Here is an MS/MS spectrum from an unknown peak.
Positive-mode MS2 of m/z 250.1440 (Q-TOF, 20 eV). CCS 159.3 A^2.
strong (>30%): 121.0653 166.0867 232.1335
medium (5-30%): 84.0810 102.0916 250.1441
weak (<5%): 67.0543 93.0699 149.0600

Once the [M+H]+ adduct is accounted for, M = 250.1440 - 1.0073 = 249.1367 Da.
Neutral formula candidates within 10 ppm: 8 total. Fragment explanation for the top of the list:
C14H19NO3 +0.9 ppm, 100%
C7H19N7OS -1.8 ppm, 68%
C8H20N5O2P +5.1 ppm, 68%
C7H16FN7O2 +7.1 ppm, 100%
Equal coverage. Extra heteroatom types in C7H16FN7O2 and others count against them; C14H19NO3 stands (+0.9 ppm, RDBE 6).
Observed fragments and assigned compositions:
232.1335 C14H18NO2+, loss of water (H2O)
166.0867 C9H12NO2+, loss of C5H8O
149.0600 C9H9O2+, loss of C5H11NO
121.0653 C8H9O+, loss of C6H11NO2
102.0916 C5H12NO+, loss of C9H8O2
84.0810 C5H10N+, loss of C9H10O3
67.0543 C5H7+, loss of C9H13NO3
Annotated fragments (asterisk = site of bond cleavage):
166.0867 *NC(=O)C(C)c1cccc(O)c1
149.0600 *C(=O)C(C)c1cccc(O)c1
121.0653 *C(C)c1cccc(O)c1
102.0916 *NC1CCC(O)C1
So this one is rac-N-[(1R,3S)-3-hydroxycyclopentyl]-2-(3-hydroxyphenyl)propanamide, C14H19NO3, with SMILES CC(C(=O)NC1CCC(O)C1)c1cccc(O)c1.
